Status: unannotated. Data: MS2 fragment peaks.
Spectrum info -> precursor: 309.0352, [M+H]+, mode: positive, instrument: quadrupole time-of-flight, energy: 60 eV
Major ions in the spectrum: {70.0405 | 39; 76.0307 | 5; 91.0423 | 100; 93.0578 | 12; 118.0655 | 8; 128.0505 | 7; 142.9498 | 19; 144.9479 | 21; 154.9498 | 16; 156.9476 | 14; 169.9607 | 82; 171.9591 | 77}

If [M+H]+ is correct, the neutral compound is 309.0352 - 1.0073 = 308.0279 Da.
The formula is C12H13BrN4O (+2.1 ppm, RDBE 8).
What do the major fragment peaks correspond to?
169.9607 C6H5BrN+, loss of C6H9N3O
154.9498 C6H4Br+, loss of C6H10N4O
93.0578 C6H7N+, loss of C6H7BrN3O
91.0423 C6H5N+, loss of C6H9BrN3O
70.0405 C2H4N3+, loss of C10H10BrNO
Which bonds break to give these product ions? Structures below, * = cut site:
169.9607 *Nc1ccc(Br)cc1
154.9498 *c1ccc(Br)cc1
93.0578 *Nc1ccc(*)cc1
91.0423 *Nc1ccc(*)cc1
Final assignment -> N-(4-bromophenyl)-3-(1H-1,2,4-triazol-1-yl)butanamide, C12H13BrN4O, C(C)(CC(=O)Nc1ccc(Br)cc1)n1cncn1
